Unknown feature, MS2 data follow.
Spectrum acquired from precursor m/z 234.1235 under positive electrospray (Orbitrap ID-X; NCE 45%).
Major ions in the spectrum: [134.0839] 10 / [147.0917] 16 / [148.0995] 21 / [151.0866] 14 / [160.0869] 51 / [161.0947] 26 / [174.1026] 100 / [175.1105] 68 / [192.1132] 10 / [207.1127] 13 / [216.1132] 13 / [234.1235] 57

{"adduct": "[M+H]+", "formula": "C12H15N3O2", "groups": "carboxylic acid; pyrazole; pyrimidine", "smiles": "Cc1cc2nc(C)c(CCC(=O)O)c(C)n2n1"}
